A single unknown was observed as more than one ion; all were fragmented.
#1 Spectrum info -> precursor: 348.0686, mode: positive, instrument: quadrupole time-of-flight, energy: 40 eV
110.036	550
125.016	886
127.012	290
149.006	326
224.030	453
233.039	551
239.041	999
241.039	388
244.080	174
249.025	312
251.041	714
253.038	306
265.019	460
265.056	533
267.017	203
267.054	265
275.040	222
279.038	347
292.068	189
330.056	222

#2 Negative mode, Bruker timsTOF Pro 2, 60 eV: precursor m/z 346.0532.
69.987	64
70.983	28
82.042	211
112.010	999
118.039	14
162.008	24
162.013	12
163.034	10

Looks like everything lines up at 347.0613 from 348.0686 as [M+H]+, 347.0605 from 346.0532 as [M-H]- neutral.
1. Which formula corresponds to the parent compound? C15H14ClN5OS
2. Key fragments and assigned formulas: from the [M+H]+ precursor, 265.019 C12H10ClN2OS+, 239.041 C11H12ClN2S+, 224.030 C11H11ClNS+, 125.016 C7H6Cl+, 110.036 C4H4N3O+
3. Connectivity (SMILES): Cc1n[nH]nc1C(=O)Nc1nc(C)c(Cc2ccccc2Cl)s1
4. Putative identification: N-{5-[(2-chlorophenyl)methyl]-4-methyl-1,3-thiazol-2-yl}-5-methyl-2H-1,2,3-triazole-4-carboxamide
